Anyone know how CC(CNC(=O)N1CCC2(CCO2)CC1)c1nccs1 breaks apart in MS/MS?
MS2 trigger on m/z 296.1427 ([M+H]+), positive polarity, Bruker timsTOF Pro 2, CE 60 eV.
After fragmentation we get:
above 30% of base peak: 126.0377 [C6H8NS+] / 98.0065 [C4H4NS+]
5-30%: 112.0221 [C5H6NS+] / 113.0298 [C5H7NS+] / 86.0065 [C3H4NS+] / 79.0550 [C6H7+] / 169.0438 [C7H9N2OS+] / 77.0397 [C6H5+]
below 5%: 93.0582 [C6H7N+] / 82.0657 [C5H8N+] / 81.0704 [C6H9+] / 91.0550 [C7H7+]
Collision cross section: 170.9
